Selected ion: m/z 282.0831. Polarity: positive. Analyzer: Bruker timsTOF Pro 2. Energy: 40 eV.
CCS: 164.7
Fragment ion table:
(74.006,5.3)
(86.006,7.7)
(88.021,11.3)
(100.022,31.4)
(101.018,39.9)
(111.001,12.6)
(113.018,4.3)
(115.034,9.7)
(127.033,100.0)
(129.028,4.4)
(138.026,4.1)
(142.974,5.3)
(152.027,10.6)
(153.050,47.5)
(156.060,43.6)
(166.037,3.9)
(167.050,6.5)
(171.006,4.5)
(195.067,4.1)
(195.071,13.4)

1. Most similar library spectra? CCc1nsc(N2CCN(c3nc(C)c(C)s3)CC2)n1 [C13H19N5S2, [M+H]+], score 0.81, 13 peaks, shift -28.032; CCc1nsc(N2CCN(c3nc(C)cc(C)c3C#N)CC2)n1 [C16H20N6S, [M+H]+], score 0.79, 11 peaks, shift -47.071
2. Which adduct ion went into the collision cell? [M+H]+
3. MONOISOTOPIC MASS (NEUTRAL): 281.0769
4. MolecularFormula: C11H15N5S2
5. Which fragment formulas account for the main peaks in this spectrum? 195.071 C8H11N4S+; 156.060 C6H10N3S+; 153.050 C7H9N2S+; 127.033 C5H7N2S+; 101.018 C3H5N2S+
6. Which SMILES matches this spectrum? CCc1nsc(N2CCN(c3nccs3)CC2)n1
